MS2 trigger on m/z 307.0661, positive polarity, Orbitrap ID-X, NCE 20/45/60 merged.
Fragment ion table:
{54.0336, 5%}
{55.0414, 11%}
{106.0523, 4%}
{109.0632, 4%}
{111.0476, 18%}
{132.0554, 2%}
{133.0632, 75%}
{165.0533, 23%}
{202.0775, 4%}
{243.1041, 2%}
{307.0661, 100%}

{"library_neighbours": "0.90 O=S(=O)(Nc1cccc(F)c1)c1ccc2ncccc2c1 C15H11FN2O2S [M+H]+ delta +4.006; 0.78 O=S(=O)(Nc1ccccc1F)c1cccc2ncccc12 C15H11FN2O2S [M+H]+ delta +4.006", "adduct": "[M+H]+", "candidate_formulas": "C13H11FN4O2S (+0.5 ppm), C7H17Cl2FN6S (-2.7 ppm), C8H12ClFN8S (+3.3 ppm), C12H10N4O6 (-4.0 ppm), C8H11F5N4OS (+4.7 ppm); 35 CHNOPSFCl formulas within 5 ppm", "formula": "C13H11FN4O2S", "fragments": "133.0632 C7H7N3+", "smiles": "Cc1nnc2ccc(S(=O)(=O)Nc3ccc(F)cc3)cn12"}
